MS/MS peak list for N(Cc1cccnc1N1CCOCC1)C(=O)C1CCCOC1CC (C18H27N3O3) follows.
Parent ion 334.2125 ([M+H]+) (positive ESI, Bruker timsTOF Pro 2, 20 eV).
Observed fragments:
[
113.0968  3 C7H13O+
141.0917  12 C8H13O2+
165.1031  79 C9H13N2O+
177.1031  75 C10H13N2O+
334.2134  100 C18H28N3O3+
]
CCS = 184.1
